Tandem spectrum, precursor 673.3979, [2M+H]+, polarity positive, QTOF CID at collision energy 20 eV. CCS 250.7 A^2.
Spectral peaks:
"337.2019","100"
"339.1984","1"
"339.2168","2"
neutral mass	336.1950
formula	C20H24N4O
fragments	337.2019 C20H25N4O+
